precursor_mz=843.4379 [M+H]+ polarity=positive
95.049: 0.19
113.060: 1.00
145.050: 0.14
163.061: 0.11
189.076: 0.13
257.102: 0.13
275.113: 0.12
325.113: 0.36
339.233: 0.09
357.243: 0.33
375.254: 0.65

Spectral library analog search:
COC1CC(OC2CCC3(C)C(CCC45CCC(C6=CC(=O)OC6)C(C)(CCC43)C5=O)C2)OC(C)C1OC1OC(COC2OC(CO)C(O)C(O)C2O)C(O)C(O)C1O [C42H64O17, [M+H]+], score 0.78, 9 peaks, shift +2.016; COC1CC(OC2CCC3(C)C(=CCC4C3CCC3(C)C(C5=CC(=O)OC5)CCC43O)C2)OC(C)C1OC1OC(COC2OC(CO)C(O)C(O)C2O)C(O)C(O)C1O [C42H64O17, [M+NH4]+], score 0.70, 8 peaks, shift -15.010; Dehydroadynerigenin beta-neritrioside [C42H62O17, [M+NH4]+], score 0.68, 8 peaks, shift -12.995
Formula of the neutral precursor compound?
C42H66O17
Main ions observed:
375.254 C23H35O4+, 325.113 C12H21O10+, 113.060 C6H9O2+
Chemical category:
Steroid lactones
State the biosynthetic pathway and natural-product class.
Terpenoids > Steroids
Q: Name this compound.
Echujin
In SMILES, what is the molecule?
C1(OC2CCC3(C)C(CCC4C3CCC3(C)C(C5=CC(=O)OC5)CCC43O)C2)CC(OC)C(OC2OC(COC3OC(CO)C(O)C(O)C3O)C(O)C(O)C2O)C(C)O1
Instrument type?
Orbitrap ID-X
CE:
NCE 15
